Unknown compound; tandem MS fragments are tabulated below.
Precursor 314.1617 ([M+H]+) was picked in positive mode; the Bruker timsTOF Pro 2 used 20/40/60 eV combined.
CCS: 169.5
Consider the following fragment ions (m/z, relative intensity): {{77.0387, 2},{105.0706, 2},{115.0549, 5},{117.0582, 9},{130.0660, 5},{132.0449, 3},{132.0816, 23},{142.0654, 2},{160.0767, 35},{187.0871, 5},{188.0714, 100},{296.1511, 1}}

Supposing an [M+H]+ ion, M works out to 314.1617 - 1.0073 = 313.1544 Da.
Only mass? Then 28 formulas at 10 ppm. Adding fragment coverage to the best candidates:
C16H19N5O2 +1.8 ppm, 98%
C13H20FN5O3 -1.9 ppm, 47%
C11H20ClN9 +4.5 ppm, 76%
C13H23N5O2S -9.0 ppm, 44%
Final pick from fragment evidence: C16H19N5O2, at +1.8 ppm, RDBE 10.
Peak-by-peak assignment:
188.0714 C11H10NO2+, loss of C5H10N4
187.0871 C11H11N2O+, loss of C5H9N3O
160.0767 C10H10NO+, loss of C6H10N4O
132.0816 C9H10N+, loss of C7H10N4O2
130.0660 C9H8N+, loss of C7H12N4O2
117.0582 C8H7N+, loss of C8H13N4O2
115.0549 C9H7+, loss of C7H13N5O2
The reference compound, Cc1nnc(C(C)NC(=O)c2ccccc2N2CCCC2=O)[nH]1, has the formula C16H19N5O2.
